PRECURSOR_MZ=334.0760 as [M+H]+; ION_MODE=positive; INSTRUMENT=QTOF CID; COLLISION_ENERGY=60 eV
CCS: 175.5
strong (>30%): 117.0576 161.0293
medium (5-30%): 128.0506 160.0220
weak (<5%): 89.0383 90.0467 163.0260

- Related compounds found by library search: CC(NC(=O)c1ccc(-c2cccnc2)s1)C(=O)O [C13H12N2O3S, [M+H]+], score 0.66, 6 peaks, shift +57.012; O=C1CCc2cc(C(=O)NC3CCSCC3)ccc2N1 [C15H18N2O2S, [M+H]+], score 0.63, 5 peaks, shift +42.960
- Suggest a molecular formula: C17H11N5OS
- Major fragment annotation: 161.0293 C9H7NS+; 160.0220 C9H6NS+; 128.0506 C9H6N+
- Proposed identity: 7-hydroxy-5-[(quinolin-4-ylsulfanyl)methyl]pyrazolo[1,5-a]pyrimidine-3-carbonitrile
- Elucidated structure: N#Cc1cnn2c(O)cc(CSc3ccnc4ccccc34)nc12
